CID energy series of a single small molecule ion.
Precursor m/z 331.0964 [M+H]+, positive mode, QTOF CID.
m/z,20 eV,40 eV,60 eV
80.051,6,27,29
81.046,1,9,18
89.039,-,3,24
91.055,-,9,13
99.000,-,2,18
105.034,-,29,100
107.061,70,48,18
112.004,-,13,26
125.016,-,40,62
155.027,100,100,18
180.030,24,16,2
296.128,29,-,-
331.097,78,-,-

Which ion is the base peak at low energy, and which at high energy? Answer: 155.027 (C8H8ClO+) and 105.034 (C7H5O+), respectively.
Question: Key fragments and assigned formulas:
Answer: 296.128 C16H16N4O2+; 155.027 C8H8ClO+; 125.016 C7H6Cl+; 105.034 C7H5O+; 99.000 C5H4Cl+; 91.055 C7H7+; 89.039 C7H5+; 81.046 C4H5N2+
Question: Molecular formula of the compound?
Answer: C16H15ClN4O2
Question: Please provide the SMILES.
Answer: COc1cccc(Cc2noc(C3(n4cccn4)CC3)n2)c1Cl
